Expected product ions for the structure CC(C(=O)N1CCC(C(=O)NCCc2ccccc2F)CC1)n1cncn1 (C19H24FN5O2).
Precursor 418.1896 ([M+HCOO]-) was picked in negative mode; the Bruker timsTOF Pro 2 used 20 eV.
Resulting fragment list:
372.185 100 C19H23FN5O2-
352.178 25 C19H22N5O2-
233.104 17 C11H13N4O2-
Collision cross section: 200.4
